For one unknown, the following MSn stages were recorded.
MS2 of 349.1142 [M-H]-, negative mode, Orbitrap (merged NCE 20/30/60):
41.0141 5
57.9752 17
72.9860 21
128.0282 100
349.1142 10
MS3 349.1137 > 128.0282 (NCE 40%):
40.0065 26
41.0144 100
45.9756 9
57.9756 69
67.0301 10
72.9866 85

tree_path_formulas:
C16H18FN4O2S- -(C12H12FNO2)-> C4H6N3S-
Q: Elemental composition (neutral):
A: C16H19FN4O2S
Q: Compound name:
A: 3-(5-ethyl-1,3,4-thiadiazol-2-yl)-1-[4-(4-fluorophenyl)oxan-4-yl]urea
Q: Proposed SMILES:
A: CCc1nnc(NC(=O)NC2(c3ccc(F)cc3)CCOCC2)s1
